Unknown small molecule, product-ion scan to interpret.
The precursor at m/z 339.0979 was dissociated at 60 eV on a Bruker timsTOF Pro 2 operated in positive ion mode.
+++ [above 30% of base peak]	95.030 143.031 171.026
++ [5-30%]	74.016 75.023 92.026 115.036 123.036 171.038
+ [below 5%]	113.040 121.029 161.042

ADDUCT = [M+H]+
FORMULA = C16H16F2N2O2S
RDBE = 9
SMILES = O=C(c1cccc(OC(F)F)c1)N1CCC(c2nccs2)CC1
